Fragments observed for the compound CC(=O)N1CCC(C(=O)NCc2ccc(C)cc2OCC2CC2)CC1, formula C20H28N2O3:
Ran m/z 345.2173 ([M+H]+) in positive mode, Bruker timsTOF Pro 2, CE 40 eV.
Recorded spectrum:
77.039 5
84.081 11
91.054 4
93.070 3
105.070 2
112.076 74
121.065 100
126.092 16
129.103 6
133.066 3
147.080 3
154.087 24
171.113 27
175.112 2
